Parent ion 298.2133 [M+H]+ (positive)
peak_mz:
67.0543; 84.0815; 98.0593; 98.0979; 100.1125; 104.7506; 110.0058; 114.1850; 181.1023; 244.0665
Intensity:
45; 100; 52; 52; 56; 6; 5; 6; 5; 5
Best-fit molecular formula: C15H27N3O3. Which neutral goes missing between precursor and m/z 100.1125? C9H14N2O3. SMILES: CCOC(=O)N1CCC(NC(=O)N(CC)CC2CC2)CC1. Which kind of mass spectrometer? Bruker timsTOF Pro 2. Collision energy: 60 eV. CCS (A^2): 244.3.
